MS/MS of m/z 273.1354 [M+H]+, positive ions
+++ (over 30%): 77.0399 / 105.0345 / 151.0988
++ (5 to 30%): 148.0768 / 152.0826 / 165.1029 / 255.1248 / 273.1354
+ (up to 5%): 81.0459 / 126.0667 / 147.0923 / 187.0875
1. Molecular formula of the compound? C14H16N4O2
2. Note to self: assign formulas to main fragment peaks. 255.1248 C14H15N4O+; 165.1029 C9H13N2O+; 152.0826 C7H10N3O+; 151.0988 C7H11N4+; 148.0768 C9H10NO+; 105.0345 C7H5O+; 81.0459 C4H5N2+; 77.0399 C6H5+
3. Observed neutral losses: H2O (water) to 255.1248
4. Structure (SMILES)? c1cccc(C(=O)NCCNC(=O)Cn2cccn2)c1
5. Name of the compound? N-[2-(phenylformamido)ethyl]-2-(1H-pyrazol-1-yl)acetamide
6. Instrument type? Bruker timsTOF Pro 2
7. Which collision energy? stepped 20/40/60 eV
8. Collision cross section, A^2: 157.2
